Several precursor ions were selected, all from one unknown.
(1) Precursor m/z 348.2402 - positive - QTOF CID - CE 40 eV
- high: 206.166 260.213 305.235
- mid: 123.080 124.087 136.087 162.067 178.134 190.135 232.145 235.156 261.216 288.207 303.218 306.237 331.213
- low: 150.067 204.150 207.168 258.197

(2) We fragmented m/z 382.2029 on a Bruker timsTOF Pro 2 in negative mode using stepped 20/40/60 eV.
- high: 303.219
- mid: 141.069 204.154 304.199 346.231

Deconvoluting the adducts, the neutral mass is 347.2329 from 348.2402 as [M+H]+, 347.2335 from 382.2029 as [M+Cl]-.
Formula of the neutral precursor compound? C18H29N5O2. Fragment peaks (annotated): from the [M+Cl]- precursor, 303.219 C17H27N4O-; 141.069 C6H9N2O2-. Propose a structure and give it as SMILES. CCCC(NC(N)=O)C(=O)Nc1cnc(N2CCCCC2C)c(C)c1.
